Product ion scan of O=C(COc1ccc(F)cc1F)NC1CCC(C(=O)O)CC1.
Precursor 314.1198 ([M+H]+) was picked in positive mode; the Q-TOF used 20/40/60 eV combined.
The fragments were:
- m/z: 79.055, ab: 4
- m/z: 81.071, ab: 14
- m/z: 95.030, ab: 22
- m/z: 110.017, ab: 5
- m/z: 112.040, ab: 2
- m/z: 113.021, ab: 30
- m/z: 115.036, ab: 33
- m/z: 126.092, ab: 34
- m/z: 138.092, ab: 6
- m/z: 143.031, ab: 100
- m/z: 166.087, ab: 32
- m/z: 188.053, ab: 8
- m/z: 268.115, ab: 97
- m/z: 296.110, ab: 17
- m/z: 314.121, ab: 11
CCS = 169.4
